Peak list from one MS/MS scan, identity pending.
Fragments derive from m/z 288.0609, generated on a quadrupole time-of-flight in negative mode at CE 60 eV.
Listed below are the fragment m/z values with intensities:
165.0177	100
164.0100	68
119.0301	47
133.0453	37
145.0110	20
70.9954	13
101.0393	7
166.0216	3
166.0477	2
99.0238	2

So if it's [M-H]-, the molecule itself is 288.0609 + 1.0073 = 289.0682 Da.
Only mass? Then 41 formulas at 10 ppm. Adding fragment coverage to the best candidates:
C14H12FN3OS -1.2 ppm, 100%
C11H10F3N3O3 +2.6 ppm, 100%
C9H15N5O2S2 +5.0 ppm, 100%
C14H12FN3OS and C11H10F3N3O3 tie on the fragments. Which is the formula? C14H12FN3OS (-1.2 ppm, RDBE 10).
Assign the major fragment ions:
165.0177 C9H6FS-, loss of C5H5N3O
164.0100 C9H5FS-, loss of C5H6N3O
145.0110 C9H5S-, loss of C5H6FN3O
Fragment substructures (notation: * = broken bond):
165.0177 *c1sc2cccc(F)c2c1C
164.0100 *c1sc2cccc(F)c2c1C
145.0110 *c1sc2cccc(*)c2c1C
Candidate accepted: Cc1c(C(=O)NCc2ncc[nH]2)sc2cccc(F)c12, C14H12FN3OS.
